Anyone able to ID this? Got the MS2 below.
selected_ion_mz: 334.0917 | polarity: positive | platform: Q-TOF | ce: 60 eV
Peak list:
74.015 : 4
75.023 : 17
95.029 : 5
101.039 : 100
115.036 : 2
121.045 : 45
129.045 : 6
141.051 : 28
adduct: [M+H]+
neutral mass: 333.0846
formula: C14H17F2NO4S
smiles: O=C(O)C1CCCN(S(=O)(=O)CCc2c(F)cccc2F)C1
